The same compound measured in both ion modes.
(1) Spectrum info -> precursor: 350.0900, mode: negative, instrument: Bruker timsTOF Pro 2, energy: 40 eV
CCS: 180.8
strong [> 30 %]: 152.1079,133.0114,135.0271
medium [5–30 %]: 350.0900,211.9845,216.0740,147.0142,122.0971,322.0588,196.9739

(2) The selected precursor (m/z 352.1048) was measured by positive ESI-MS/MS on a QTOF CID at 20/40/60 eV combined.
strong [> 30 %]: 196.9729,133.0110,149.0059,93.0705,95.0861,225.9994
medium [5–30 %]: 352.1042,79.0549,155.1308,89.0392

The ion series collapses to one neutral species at 351.0973 from 350.0900 as [M-H]-; 351.0975 from 352.1048 as [M+H]+.
Anyone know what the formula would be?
C17H21NO3S2
Fragmentation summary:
from the [M+H]+ precursor, 225.9994 C9H8NO2S2+; 196.9729 C8H5O2S2+; 133.0110 C8H5S+; 95.0861 C7H11+; 93.0705 C7H9+
Identify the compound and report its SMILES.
O=S(=O)(NCC1CCOC2(CCC2)C1)c1csc2ccccc12
